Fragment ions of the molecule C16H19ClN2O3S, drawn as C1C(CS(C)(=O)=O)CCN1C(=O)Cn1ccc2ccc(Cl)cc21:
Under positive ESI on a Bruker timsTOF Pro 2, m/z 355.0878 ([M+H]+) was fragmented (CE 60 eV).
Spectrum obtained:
big peaks (over 30%): 128.050 [C9H6N+]	164.027 [C9H7ClN+]
mid-size peaks (5 to 30%): 101.039 [C8H5+]	102.047
small peaks (up to 5%): 75.024	77.039 [C6H5+]	130.066 [C9H8N+]	151.019
CCS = 177.7
